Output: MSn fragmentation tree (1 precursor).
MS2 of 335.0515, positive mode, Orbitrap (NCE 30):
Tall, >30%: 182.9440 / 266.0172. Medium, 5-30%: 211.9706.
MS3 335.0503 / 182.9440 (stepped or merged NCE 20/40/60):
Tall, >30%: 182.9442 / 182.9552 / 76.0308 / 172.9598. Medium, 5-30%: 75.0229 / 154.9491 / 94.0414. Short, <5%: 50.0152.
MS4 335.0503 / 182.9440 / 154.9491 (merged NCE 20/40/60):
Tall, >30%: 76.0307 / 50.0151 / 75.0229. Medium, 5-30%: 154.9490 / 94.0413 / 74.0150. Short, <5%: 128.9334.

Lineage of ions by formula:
C14H16BrN4O+, minus C7H12N4 gives C7H4BrO+, minus CO gives C6H4Br+
Ion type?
[M+H]+
Elemental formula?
C14H15BrN4O
Structure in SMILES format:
O=C(c1cccc(Br)c1)N1CCC(n2ccnn2)CC1
